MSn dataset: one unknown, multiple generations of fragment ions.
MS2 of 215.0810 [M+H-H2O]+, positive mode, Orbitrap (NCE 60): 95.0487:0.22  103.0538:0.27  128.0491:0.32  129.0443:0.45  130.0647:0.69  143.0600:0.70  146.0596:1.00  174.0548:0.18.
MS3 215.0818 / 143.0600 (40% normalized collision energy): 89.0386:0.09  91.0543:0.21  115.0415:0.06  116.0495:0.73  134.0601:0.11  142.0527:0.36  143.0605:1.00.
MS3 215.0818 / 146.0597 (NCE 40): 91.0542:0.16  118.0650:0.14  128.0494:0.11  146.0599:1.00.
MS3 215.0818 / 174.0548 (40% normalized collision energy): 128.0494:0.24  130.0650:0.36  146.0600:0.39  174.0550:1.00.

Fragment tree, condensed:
C12H11N2O2+, minus C3H4O2 gives C9H7N2+
C12H11N2O2+, minus C2H3N gives C10H8NO2+
Give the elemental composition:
C12H12N2O3
Write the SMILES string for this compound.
COc1ccc(C)cc1-n1ccc(C(=O)O)n1
